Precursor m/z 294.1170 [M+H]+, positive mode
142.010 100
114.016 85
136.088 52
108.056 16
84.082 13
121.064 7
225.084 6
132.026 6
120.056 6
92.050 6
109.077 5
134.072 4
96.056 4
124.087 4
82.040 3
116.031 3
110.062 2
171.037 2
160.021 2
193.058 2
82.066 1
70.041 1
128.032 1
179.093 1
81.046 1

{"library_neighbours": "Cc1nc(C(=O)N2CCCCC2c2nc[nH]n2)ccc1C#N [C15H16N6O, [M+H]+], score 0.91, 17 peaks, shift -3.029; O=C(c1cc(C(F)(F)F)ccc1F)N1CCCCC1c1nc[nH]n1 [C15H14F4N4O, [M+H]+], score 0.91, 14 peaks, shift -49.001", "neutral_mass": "293.1088", "formula": "C13H13F2N5O", "precursor_ion": "C13H14F2N5O+", "fragments": "225.084 C11H11F2N2O+, 142.010 C6H2F2NO+, 124.087 C6H10N3+, 120.056 C6H6N3+, 114.016 C5H2F2N+, 92.050 C6H6N+, 84.082 C5H10N+, 82.040 C3H4N3+", "smiles": "O=C(c1ncc(F)cc1F)N1CCCCC1c1nc[nH]n1", "name": "3,5-difluoro-2-[2-(1H-1,2,4-triazol-3-yl)piperidine-1-carbonyl]pyridine", "instrument": "Bruker timsTOF Pro 2", "collision_energy": "40 eV", "ccs": "162.2"}
